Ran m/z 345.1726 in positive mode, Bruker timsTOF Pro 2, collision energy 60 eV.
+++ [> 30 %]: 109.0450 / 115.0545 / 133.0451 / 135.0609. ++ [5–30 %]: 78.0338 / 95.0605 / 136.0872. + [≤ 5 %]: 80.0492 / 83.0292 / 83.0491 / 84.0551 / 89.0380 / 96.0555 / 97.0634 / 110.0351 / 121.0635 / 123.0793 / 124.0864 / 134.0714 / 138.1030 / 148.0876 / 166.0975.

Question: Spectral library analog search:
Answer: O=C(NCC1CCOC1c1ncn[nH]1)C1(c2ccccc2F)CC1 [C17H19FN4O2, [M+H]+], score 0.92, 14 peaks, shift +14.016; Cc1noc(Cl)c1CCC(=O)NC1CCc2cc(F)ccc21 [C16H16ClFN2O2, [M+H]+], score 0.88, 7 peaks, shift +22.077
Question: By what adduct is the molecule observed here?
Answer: [M+H]+
Question: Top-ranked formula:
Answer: C18H21FN4O2
Question: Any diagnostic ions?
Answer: 109.0450 = fluorobenzyl
Question: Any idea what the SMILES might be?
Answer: Cc1nnc(C2OCCC2CNC(=O)C2(c3ccccc3F)CC2)[nH]1
